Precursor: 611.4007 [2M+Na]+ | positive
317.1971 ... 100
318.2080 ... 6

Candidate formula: C15H26N4O2
Which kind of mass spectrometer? Bruker timsTOF Pro 2
CE: 20/40 eV combined
Collision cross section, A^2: 269.6
